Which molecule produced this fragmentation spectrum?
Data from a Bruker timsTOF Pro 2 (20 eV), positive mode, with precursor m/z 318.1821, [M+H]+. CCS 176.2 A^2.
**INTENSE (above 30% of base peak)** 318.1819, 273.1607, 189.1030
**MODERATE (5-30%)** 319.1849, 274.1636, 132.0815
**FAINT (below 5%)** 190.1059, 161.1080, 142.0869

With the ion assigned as [M+H]+, the free molecule has mass 318.1821 - 1.0073 = 317.1748.
Mass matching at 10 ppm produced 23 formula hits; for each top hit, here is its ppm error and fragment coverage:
C10H23N9OS +0.6 ppm, 65%
C8H25FN7O3P +2.4 ppm, 83%
C17H23N3O3 +2.8 ppm, 84%
C13H27F3NO2P +5.3 ppm, 76%
C11H24N7O2P +6.0 ppm, 68%
Parsimony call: C17H23N3O3 (+2.8 ppm, RDBE 8) beats C8H25FN7O3P, which covers the fragments equally but needs more heteroatom kinds.
Fragment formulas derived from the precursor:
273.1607 C16H21N2O2+, loss of formamide (or NH3 + CO) (CH3NO)
189.1030 C11H13N2O+, loss of C6H11NO2
161.1080 C10H13N2+, loss of C7H11NO3
132.0815 C9H10N+, loss of C8H14N2O3
Annotation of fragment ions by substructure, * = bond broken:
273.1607 *C1c2ccccc2CCN1CCC(=O)N1CCOCC1
189.1030 *CN1CCc2ccccc2C1C(N)=O
132.0815 *C1c2ccccc2CCN1*
The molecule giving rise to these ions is NC(=O)C1c2ccccc2CCN1CCC(=O)N1CCOCC1 (C17H23N3O3).
